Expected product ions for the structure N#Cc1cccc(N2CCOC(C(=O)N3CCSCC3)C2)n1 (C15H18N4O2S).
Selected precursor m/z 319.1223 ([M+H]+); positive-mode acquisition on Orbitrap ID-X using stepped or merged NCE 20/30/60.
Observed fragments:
| m/z | rel. int. |
|---|---|
| 188.0818 | 999 |
| 319.1221 | 692 |
| 132.0556 | 385 |
| 160.0869 | 223 |
| 170.0714 | 103 |
| 144.0557 | 71 |
| 104.0527 | 48 |
| 121.0396 | 32 |
